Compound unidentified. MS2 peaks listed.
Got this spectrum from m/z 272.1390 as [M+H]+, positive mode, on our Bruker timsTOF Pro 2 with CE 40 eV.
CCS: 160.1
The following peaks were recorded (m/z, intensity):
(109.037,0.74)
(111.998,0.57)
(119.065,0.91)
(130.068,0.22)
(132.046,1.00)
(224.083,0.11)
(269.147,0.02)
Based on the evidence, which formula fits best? C15H17N3O2
Ring/double-bond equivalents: 9
Structural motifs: amide; methoxy; benzene ring; pyrazole
Proposed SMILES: COC1Cc2ccccc2N(C(=O)c2ccnn2C)C1
